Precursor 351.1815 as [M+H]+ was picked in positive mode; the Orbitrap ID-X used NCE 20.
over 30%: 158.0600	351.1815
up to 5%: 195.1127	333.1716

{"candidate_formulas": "C20H22N4O2 (-0.1 ppm), C15H23ClN8 (+2.3 ppm), C9H25ClF2N8O2 (-4.2 ppm); 24 CHNOPSFCl formulas within 5 ppm", "formula": "C20H22N4O2", "fragments": "158.0600 C10H8NO+", "groups": "amide, pyridine, morpholine", "smiles": "Cc1cc2ccc(C(=O)NCc3cccc(N4CCOCC4)n3)cn2c1"}
